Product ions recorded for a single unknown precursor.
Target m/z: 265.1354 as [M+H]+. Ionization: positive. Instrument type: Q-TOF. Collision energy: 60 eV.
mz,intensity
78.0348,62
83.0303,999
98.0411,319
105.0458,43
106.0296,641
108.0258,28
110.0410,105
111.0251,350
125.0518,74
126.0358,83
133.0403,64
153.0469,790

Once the [M+H]+ adduct is accounted for, M = 265.1354 - 1.0073 = 264.1281 Da.
Accurate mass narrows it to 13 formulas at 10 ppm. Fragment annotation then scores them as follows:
C7H17FN8S +0.1 ppm, 58%
C14H17FN2O2 +2.7 ppm, 100%
C17H16N2O +7.0 ppm, 57%
best_formula=C14H17FN2O2 ppm_error=+2.7 rdbe=7
Formulas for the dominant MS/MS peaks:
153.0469 C7H6FN2O+, loss of C7H12O
125.0518 C6H6FN2+, loss of C8H12O2
110.0410 C6H5FN+, loss of C8H13NO2
Possible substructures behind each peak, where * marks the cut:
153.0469 *Nc1nc2c(F)cccc2o1
Top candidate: 4-fluoro-N-(3-propyloxolan-3-yl)-1,3-benzoxazol-2-amine, C14H17FN2O2, SMILES CCCC1(Nc2nc3c(F)cccc3o2)CCOC1
Without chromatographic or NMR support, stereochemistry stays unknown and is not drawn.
